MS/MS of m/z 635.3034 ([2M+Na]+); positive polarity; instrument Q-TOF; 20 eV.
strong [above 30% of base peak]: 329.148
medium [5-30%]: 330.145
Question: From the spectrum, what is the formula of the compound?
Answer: C16H22N2O4
Question: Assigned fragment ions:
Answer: 329.148 C16H22N2NaO4+
